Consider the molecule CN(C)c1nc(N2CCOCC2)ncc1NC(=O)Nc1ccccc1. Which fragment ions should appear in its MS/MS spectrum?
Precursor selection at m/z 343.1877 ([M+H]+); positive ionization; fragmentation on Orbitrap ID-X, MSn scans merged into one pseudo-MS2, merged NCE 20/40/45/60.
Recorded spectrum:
135.066 6 C6H7N4+
178.109 11 C8H12N5+
179.093 5 C8H11N4O+
206.104 13 C9H12N5O+
222.135 7 C10H16N5O+
224.151 8 C10H18N5O+
250.130 100 C11H16N5O2+
343.187 28 C17H23N6O2+
